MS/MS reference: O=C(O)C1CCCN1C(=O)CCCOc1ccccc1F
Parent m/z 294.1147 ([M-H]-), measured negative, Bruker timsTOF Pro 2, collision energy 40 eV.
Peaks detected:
above 30% of base peak: m/z 111.024, 114.055
5-30%: m/z 91.018
CCS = 169.5
